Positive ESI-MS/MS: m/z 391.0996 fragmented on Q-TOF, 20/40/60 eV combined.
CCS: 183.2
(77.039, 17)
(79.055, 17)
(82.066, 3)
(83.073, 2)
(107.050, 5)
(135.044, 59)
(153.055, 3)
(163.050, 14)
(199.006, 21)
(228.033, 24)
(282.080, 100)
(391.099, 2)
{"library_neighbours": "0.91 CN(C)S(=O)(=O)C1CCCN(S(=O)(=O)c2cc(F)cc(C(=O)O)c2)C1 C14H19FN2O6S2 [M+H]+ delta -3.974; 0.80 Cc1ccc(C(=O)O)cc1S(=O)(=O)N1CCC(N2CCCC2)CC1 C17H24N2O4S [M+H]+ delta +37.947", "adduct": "[M+H]+", "candidate_formulas": "C23H18O4S (-0.7 ppm), C15H22N2O6S2 (+1.0 ppm), C21H21ClFO2P (-7.3 ppm), C14H15N8O4P (-7.9 ppm); 183 CHNOPSFCl formulas within 10 ppm", "formula": "C15H22N2O6S2", "precursor_ion": "C15H23N2O6S2+", "fragments": "282.080 C13H16NO4S+, 228.033 C9H10NO4S+, 135.044 C8H7O2+", "diagnostic_ions": "77.039 = phenyl", "smiles": "Cc1cc(S(=O)(=O)N2CCCC(S(=O)(=O)N(C)C)C2)ccc1C(=O)O"}
